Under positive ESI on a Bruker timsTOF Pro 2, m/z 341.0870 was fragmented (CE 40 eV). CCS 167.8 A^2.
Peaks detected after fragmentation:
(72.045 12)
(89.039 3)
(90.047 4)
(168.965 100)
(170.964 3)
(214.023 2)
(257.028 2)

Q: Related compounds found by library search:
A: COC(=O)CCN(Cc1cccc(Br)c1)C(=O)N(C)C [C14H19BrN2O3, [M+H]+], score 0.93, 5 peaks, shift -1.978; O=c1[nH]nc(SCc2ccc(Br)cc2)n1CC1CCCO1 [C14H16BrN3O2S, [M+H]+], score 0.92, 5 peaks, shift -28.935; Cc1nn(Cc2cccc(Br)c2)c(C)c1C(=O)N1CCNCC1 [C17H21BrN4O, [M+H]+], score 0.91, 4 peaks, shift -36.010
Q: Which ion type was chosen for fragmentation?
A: [M+H]+
Q: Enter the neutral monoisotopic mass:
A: 340.0786
Q: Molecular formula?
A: C15H21BrN2O2
Q: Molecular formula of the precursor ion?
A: C15H22BrN2O2+
Q: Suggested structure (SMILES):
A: CN(C)C(=O)N(Cc1cccc(Br)c1)C1CCOCC1
